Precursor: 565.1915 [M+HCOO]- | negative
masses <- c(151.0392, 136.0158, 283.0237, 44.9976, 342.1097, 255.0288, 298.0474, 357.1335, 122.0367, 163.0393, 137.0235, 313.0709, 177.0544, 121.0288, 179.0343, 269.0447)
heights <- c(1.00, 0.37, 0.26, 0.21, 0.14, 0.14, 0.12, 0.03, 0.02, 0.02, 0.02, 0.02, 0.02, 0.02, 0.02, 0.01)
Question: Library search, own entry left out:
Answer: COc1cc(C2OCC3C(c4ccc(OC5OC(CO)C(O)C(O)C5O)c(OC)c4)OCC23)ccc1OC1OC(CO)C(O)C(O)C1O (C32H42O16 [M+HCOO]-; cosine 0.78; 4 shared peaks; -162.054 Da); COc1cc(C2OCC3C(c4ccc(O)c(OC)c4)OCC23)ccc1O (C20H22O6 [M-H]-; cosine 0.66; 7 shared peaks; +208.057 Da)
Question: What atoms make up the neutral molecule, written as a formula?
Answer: C26H32O11
Question: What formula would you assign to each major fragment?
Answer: 151.0392 C8H7O3-, 136.0158 C7H4O3-, 44.9976 CHO2-
Question: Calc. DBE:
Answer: 11
Question: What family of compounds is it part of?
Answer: Lignans, neolignans and related compounds / Lignan glycosides
Question: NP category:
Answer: Shikimates and Phenylpropanoids; Lignans
Question: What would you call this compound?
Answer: Epipinoresinol-4'-O-|A-D-glucoside
Question: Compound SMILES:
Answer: COc1cc(C2OCC3C(c4ccc(OC5OC(CO)C(O)C(O)C5O)c(OC)c4)OCC23)ccc1O
Question: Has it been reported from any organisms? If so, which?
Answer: Cistanche tubulosa, Cistanche phelypaea, Balanophora japonica, among others
Question: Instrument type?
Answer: Orbitrap ID-X
Question: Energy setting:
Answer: NCE 60%
